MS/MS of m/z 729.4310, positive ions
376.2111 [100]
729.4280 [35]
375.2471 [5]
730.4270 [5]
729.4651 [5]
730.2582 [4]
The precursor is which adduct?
[2M+Na]+
Q: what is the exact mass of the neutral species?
353.2216
Determine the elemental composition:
C20H27N5O
Exercise: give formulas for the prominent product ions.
376.2111 C20H27N5NaO+
Which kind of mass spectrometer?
Bruker timsTOF Pro 2
Collision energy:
20 eV
Collision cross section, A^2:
272.3
